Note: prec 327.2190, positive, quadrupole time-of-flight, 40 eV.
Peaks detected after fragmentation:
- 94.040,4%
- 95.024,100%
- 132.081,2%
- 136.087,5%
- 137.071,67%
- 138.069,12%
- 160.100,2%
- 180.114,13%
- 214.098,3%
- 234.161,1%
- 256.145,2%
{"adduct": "[M+H]+", "neutral_mass": "326.2107", "precursor_ion": "C19H27N4O+", "fragments": "180.114 C9H14N3O+; 137.071 C7H9N2O+; 136.087 C7H10N3+; 95.024 C4H3N2O+; 94.040 C4H4N3+", "formula": "C19H26N4O", "rdbe": "9", "groups": "amide; aniline nitrogen; benzene ring; piperazine; pyrazole", "smiles": "N1(c2ccccc2)CCN(C(=O)c2ccn(C(C)C)n2)C(CC)C1"}
